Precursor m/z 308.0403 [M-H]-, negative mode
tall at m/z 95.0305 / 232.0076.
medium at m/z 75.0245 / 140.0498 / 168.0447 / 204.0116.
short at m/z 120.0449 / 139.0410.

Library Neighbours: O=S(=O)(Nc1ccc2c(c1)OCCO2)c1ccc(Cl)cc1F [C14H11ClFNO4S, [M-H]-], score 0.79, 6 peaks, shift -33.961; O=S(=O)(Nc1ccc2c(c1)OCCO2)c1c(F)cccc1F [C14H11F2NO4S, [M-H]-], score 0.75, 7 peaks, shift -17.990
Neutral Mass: 309.0471
Formula: C14H12FNO4S
Fragments: 232.0076 C11H6NO3S-, 95.0305 C6H4F-, 75.0245 C6H3-
Groups: aniline nitrogen, sulfonamide, benzene ring, aryl fluoride
Smiles: O=S(=O)(Nc1ccc2c(c1)OCCO2)c1ccccc1F
Instrument: Bruker timsTOF Pro 2
Collision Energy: 60 eV
Ccs: 167.4
